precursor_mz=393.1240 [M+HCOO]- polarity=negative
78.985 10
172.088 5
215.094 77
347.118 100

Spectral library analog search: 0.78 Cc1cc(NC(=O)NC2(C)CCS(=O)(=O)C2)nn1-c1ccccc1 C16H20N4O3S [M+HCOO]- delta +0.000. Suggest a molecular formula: C16H20N4O3S. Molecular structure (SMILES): Cc1nn(-c2ccccc2)cc1NC(=O)NC1(C)CCS(=O)(=O)C1. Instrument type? Bruker timsTOF Pro 2. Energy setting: stepped 20/40/60 eV. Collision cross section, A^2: 283.9.
